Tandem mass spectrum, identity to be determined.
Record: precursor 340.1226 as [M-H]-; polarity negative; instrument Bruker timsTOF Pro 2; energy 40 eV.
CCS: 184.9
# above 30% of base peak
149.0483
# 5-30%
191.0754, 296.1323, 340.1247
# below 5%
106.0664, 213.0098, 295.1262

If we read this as [M-H]-, the neutral should be 340.1226 + 1.0073 = 341.1299 Da.
Accurate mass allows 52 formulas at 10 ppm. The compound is C16H23NO5S (+0.5 ppm, 6 rings plus double bonds).
Fragment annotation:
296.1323 C15H22NO3S-, loss of carbon dioxide (CO2)
213.0098 C8H7NO4S-, loss of C8H15O
191.0754 C8H15O3S-, loss of C8H7NO2
149.0483 C8H7NO2-, loss of C8H15O3S
106.0664 C7H8N-, loss of C9H14O5S
Pieces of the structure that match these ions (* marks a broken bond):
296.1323 *Cc1ccc(NS(=O)(=O)CC2CCCC(C)(C)O2)cc1
213.0098 *S(=O)(=O)Nc1ccc(CC(=O)O)cc1
191.0754 *S(=O)(=O)CC1CCCC(C)(C)O1
149.0483 *Nc1ccc(CC(=O)O)cc1
Candidate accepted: CC1(C)CCCC(CS(=O)(=O)Nc2ccc(CC(=O)O)cc2)O1, C16H23NO5S.
